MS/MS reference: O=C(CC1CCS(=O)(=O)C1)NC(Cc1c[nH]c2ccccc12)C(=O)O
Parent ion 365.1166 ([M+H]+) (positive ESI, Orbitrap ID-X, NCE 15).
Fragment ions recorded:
130.0650 8%
159.0916 4%
161.0267 3%
188.0705 7%
205.0972 4%
319.1109 100%
347.1057 30%
365.1162 17%
